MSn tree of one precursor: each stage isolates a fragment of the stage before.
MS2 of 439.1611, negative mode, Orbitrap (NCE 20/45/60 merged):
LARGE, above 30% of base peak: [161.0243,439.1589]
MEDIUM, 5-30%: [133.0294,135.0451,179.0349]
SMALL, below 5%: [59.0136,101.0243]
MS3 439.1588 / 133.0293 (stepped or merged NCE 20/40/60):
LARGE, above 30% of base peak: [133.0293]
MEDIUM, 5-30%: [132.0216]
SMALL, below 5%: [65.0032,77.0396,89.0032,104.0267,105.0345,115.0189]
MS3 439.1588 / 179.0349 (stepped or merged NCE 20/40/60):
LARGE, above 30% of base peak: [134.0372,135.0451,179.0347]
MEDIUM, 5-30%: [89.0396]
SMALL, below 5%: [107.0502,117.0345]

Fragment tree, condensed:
C21H27O10-, minus C13H22O8 gives C8H5O2-
C21H27O10-, minus C12H20O6 gives C9H7O4-
What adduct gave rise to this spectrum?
[M-H]-
Molecular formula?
C21H28O10
Assigned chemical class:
Phenylpropanoids and polyketides > Cinnamic acids and derivatives > Hydroxycinnamic acids and derivatives
2D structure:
O=C(C=Cc1ccc(O)c(O)c1)OC1C(OC2CCCCC2O)OC(CO)C(O)C1O
Assigned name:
Grandidentoside
